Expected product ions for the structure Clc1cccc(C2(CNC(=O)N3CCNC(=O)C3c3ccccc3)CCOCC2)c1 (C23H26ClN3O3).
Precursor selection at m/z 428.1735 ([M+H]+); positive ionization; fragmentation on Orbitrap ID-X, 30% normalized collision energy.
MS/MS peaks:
106.0647 11 C7H8N+
149.1070 100 C9H13N2+
175.0865 31 C10H11N2O+
177.1020 29 C10H13N2O+
185.0706 24 C11H9N2O+
203.0814 24 C11H11N2O2+
295.1211 11 C15H20ClN2O2+
